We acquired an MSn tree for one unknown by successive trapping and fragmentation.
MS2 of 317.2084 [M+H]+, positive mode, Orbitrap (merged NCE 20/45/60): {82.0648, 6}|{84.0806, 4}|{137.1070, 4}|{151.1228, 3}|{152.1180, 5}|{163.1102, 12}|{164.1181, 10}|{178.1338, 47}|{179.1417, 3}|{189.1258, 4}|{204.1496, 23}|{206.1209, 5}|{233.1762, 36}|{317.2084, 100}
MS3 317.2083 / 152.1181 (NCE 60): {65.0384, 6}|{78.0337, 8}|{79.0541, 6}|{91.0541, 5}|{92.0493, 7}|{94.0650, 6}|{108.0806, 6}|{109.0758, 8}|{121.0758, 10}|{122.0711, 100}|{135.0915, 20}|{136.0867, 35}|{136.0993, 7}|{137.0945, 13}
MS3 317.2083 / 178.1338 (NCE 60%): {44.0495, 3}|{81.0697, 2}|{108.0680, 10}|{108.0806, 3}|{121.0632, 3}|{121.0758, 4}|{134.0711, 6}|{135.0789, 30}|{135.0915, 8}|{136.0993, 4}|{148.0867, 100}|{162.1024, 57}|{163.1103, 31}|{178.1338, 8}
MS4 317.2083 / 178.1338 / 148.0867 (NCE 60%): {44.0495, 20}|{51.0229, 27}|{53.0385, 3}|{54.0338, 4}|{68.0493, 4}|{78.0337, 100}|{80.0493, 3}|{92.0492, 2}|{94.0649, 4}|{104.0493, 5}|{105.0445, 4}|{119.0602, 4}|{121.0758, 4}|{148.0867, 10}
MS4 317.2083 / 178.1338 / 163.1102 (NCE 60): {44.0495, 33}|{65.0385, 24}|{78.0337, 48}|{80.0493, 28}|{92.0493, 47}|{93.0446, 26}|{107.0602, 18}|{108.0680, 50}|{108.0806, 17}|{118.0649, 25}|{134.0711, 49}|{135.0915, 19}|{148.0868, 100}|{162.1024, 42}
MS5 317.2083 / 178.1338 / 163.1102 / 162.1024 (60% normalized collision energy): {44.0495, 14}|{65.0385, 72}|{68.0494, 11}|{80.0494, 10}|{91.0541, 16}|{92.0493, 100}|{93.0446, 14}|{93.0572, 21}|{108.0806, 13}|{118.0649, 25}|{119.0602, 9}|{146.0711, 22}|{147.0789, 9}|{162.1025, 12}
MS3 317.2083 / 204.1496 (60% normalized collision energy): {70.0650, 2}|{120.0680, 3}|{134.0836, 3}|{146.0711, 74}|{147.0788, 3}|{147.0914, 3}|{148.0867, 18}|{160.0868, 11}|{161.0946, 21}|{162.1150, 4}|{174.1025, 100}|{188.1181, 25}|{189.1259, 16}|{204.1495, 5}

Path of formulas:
C16H25N6O+, minus C8H11N3O gives C8H14N3+
C16H25N6O+, minus C6H9N3O gives C10H16N3+, minus C2H6 gives C8H10N3+
C16H25N6O+, minus C6H9N3O gives C10H16N3+, minus CH3 gives C9H13N3+, minus H gives C9H12N3+
C16H25N6O+, minus C4H7N3O gives C12H18N3+
Formula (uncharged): C16H24N6O
What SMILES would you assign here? Cc1noc(CN2CCN(c3cc(C(C)(C)C)ncn3)CC2)n1
